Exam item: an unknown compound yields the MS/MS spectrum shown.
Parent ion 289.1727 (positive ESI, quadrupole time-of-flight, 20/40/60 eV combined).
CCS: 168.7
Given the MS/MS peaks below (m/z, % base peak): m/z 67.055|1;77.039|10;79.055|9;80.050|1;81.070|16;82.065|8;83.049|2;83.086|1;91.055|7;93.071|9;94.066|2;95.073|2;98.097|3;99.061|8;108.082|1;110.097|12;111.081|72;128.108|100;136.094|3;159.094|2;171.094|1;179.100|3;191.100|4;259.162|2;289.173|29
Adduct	[M+H]+
Formula	C14H22F2N2O2
Smiles	O=C(NC1CCC(F)(F)CC1)NC1CC12CCOCC2
